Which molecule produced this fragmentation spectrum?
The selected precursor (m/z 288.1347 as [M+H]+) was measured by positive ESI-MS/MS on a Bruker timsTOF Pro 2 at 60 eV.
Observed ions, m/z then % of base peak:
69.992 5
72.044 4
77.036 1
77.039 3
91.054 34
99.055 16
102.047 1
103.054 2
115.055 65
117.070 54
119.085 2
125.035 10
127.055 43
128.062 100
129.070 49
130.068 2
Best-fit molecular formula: C15H17N3O3. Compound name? 1-[2-(hydroxymethyl)-2,3-dihydro-1H-inden-2-yl]-3-(5-methyl-1,2-oxazol-3-yl)urea. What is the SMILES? Cc1cc(NC(=O)NC2(CO)Cc3ccccc3C2)no1.
